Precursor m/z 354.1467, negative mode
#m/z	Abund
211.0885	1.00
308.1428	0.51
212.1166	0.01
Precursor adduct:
[M+HCOO]-
Formula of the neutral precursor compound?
C15H20FN3O3
Present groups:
lactam, urea, benzene ring, aryl fluoride
Structure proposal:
C(NC(=O)NC1CC(=O)N(C)C1)c1ccc(OCC)c(F)c1
MS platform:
Bruker timsTOF Pro 2
CE:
20 eV
CCS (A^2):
191.5
